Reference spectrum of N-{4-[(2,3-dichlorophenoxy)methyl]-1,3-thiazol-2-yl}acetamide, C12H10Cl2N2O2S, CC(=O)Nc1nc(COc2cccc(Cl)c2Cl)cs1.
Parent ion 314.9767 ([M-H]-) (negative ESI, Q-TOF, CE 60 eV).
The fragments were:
[83.026, 6]
[124.980, 84] = C6H2ClO-
[160.955, 100] = C6H3Cl2O-
[171.003, 3]
Collision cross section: 170.1
